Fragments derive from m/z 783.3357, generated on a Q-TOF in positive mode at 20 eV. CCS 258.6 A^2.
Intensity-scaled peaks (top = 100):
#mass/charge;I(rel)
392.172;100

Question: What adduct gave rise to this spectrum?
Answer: [2M+H]+
Question: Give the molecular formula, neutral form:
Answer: C21H21N5O3
Question: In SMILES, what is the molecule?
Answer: COc1ccccc1N1CC(C(=O)Nc2cnn(Cc3ccncc3)c2)CC1=O
